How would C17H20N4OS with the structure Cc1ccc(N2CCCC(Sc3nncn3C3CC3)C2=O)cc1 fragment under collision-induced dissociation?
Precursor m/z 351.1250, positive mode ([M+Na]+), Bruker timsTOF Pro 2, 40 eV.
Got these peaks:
155.074[0.147];157.053[0.023];210.090[0.712];211.097[0.425];212.096[0.032];242.061[1.000] C12H13NNaOS+;243.071[0.022] C12H11N4S+;244.053[0.048] C12H10N3OS+;244.063[0.065];351.124[0.088] C17H20N4NaOS+
